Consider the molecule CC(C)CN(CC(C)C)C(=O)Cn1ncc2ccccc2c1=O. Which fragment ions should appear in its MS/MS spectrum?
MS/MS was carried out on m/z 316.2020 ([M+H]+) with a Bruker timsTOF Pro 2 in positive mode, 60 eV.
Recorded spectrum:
mz,intensity
77.0394,143
102.0342,58
104.0262,73
104.0499,387
129.0454,95
130.0293,107
132.0448,1000
159.0559,730
